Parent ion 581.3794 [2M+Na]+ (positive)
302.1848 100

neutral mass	279.1947
formula	C15H25N3O2
fragments	302.1848 C15H25N3NaO2+
instrument	Bruker timsTOF Pro 2
collision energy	40 eV
ccs	249.8
